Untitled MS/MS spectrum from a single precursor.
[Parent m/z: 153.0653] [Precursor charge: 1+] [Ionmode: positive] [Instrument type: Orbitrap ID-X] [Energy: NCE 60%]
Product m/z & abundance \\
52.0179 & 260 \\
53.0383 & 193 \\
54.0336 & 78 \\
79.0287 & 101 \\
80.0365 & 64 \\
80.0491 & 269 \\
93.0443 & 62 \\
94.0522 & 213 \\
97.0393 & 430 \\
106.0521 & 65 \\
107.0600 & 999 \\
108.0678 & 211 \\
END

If [M+H]+ is correct, the neutral compound is 153.0653 - 1.0073 = 152.0580 Da.
Which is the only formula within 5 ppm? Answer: C7H8N2O2 (-3.6 ppm, RDBE 5).
Which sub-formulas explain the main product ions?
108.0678 C6H8N2+, loss of CHO2
107.0600 C6H7N2+, loss of formic acid (or H2O + CO) (CH2O2)
106.0521 C6H6N2+, loss of CH3O2
94.0522 C5H6N2+, loss of C2H3O2
79.0287 C4H3N2+, loss of C3H6O2 (methyl acetate or propionic acid)
For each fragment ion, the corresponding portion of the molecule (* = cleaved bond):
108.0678 *CCc1cnccn1
107.0600 *CCc1cnccn1
106.0521 *CCc1cnccn1
94.0522 *Cc1cnccn1
Spectrum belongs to 3-(Pyrazin-2-yl)propanoic acid (C7H8N2O2); structure given as O=C(O)CCc1cnccn1.
